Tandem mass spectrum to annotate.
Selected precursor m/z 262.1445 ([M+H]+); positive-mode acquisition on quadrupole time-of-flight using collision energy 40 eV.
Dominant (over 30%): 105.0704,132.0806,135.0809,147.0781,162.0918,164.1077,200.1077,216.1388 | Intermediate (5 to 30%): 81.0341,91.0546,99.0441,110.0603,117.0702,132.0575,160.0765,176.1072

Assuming [M+H]+, subtracting the adduct gives 262.1445 - 1.0073 = 261.1372 Da for the neutral.
Candidates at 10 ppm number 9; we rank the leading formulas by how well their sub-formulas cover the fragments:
C15H19NO3 +2.8 ppm, 91%
C8H16FN7O2 +8.7 ppm, 91%
C9H20N5O2P +6.7 ppm, 83%
C13H16FN5 -6.7 ppm, 39%
C12H20FNO4 -1.6 ppm, 27%
Equal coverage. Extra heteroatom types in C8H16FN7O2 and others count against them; C15H19NO3 stands (+2.8 ppm, RDBE 7).
Interpreting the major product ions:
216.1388 C14H18NO+, loss of formic acid (or H2O + CO) (CH2O2)
164.1077 C10H14NO+, loss of C5H6O2
162.0918 C10H12NO+, loss of C5H8O2
135.0809 C9H11O+, loss of C6H9NO2
105.0704 C8H9+, loss of C7H11NO3
This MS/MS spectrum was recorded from COc1cccc2c1CCN(C(C(=O)O)C1CC1)C2, which has the formula C15H19NO3.
Mirror-image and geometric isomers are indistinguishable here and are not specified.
